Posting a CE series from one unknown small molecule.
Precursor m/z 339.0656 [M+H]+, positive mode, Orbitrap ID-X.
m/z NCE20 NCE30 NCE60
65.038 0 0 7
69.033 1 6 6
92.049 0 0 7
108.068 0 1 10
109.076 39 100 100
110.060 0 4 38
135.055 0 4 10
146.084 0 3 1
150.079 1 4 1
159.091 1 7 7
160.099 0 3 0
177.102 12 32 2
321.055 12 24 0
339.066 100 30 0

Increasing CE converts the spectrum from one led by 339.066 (C16H17Cl2N2O2+) to one led by 109.076 (C6H9N2+).
Question: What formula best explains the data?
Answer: C16H16Cl2N2O2
Question: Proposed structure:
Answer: Cc1ccc(NC(=O)CCCOc2ccc(Cl)cc2Cl)nc1
